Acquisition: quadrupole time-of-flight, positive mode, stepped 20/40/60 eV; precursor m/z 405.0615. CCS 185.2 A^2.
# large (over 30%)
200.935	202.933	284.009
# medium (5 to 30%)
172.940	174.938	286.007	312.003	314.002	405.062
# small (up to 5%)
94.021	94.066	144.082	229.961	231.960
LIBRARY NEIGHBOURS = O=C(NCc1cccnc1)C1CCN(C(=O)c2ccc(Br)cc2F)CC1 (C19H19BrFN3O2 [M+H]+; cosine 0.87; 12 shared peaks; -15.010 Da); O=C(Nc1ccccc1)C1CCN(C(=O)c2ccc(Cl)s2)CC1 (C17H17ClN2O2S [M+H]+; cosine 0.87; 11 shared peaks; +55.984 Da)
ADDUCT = [M+H]+
FORMULA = C19H18BrFN2O2
PRECURSOR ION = C19H19BrFN2O2+
SMILES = O=C(Nc1ccccc1)C1CCN(C(=O)c2cc(F)ccc2Br)CC1
